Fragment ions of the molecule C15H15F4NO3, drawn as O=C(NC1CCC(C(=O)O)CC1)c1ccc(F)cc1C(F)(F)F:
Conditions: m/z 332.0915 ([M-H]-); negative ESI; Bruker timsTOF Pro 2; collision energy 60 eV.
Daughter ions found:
high (over 30%)	123.005, 143.011, 163.018
mid (5 to 30%)	102.999, 124.077
low (up to 5%)	68.996, 128.014, 168.067
Collision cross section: 169.4
